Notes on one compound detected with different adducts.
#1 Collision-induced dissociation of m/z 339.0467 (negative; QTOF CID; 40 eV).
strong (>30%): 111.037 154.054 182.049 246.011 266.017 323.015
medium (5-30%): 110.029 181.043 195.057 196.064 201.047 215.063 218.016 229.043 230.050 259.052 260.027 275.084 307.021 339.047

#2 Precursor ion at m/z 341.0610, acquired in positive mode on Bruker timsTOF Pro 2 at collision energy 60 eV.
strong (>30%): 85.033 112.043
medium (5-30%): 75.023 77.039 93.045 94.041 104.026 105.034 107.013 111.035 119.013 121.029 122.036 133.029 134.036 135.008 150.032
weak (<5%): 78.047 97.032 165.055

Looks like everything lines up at 340.0540 from 339.0467 as [M-H]-; 340.0537 from 341.0610 as [M+H]+ neutral.
1. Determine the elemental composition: C14H13FN2O5S
2. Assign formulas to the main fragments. from the [M-H]- precursor, 323.015 C13H8FN2O5S-, 266.017 C11H7FN2O3S-, 260.027 C12H8N2O3S-, 246.011 C11H6N2O3S-, 111.037 C5H4FN2-
3. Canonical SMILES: COC(=O)c1ccc(S(=O)(=O)Nc2ccncc2F)cc1OC
